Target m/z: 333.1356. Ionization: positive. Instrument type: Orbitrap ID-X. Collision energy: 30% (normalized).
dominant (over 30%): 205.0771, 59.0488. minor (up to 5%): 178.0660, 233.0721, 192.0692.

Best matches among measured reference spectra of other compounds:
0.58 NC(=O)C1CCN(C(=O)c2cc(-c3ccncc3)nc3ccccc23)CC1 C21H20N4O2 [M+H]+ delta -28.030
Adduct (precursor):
[M+H]+
neutral_monoisotopic_mass:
332.1285
Formula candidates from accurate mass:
C16H17FN4O3 (-0.4 ppm), C12H16N10S (+0.9 ppm), C9H14F2N10O2 (+4.2 ppm), C11H21ClN8S (-4.6 ppm); 35 CHNOPSFCl formulas within 5 ppm
What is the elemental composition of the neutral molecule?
C16H17FN4O3
Rings/DBs:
10
Compound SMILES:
COC(C)c1noc(COc2ccc(F)cc2-c2ccnn2C)n1
